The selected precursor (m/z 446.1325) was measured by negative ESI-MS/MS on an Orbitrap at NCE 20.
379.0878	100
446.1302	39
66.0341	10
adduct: [M-H]-
formula: C20H25N5O3S2
precursor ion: C20H24N5O3S2-
smiles: Cc1n[nH]c(C)c1S(=O)(=O)N1CCN(C(=O)CC(c2ccsc2)n2cccc2)CC1
name: EiM08-39276
